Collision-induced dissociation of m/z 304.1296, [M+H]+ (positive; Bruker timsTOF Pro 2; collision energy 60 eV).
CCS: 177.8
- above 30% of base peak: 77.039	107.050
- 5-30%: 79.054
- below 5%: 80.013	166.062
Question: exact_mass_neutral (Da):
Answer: 303.1219
Question: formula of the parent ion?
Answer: C15H18N3O4+
Question: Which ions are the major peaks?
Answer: 166.062 C7H8N3O2+; 107.050 C7H7O+; 80.013 C4H2NO+; 79.054 C6H7+; 77.039 C6H5+
Question: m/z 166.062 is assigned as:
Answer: C7H8N3O2+
Question: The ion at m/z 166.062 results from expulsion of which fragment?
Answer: C8H10O2
Question: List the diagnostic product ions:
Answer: 107.050 = hydroxybenzyl, 77.039 = phenyl
Question: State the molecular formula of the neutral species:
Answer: C15H17N3O4
Question: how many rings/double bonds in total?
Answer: 9
Question: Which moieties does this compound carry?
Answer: amide; phenol; methoxy; benzene ring
Question: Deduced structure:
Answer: COCCn1nc(C(=O)NCc2ccc(O)cc2)ccc1=O
